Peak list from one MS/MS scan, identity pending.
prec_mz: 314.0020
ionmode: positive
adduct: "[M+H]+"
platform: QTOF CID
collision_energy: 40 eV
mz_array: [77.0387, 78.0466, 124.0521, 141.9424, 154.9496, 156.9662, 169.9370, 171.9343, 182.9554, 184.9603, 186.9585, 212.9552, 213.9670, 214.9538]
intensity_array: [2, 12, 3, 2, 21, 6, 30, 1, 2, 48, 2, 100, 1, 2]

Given [M+H]+, one obtains M = 314.0020 - 1.0073 = 312.9947 Da.
Elemental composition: C12H12BrNO4, -0.8 ppm, RDBE 7.
Fragment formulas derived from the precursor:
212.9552 C8H6BrO2+, loss of C4H7NO2
184.9603 C7H6BrO+, loss of C5H7NO3
169.9370 C6H3BrO+, loss of C6H10NO3
156.9662 C6H6Br+, loss of C6H7NO4
154.9496 C6H4Br+, loss of C6H9NO4
78.0466 C6H6+, loss of C6H7BrNO4
Substructures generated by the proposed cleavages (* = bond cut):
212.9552 *C(=O)c1cc(OC)ccc1Br
184.9603 *c1cc(OC)ccc1Br
169.9370 *Oc1ccc(Br)c(*)c1
156.9662 *c1ccc(Br)c(*)c1
It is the C12H12BrNO4 compound drawn as COc1ccc(Br)c(C(=O)NC2(C(=O)O)CC2)c1.
